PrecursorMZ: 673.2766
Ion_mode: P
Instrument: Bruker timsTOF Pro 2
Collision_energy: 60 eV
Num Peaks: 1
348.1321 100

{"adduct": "[2M+Na]+", "formula": "C18H19N3O3"}
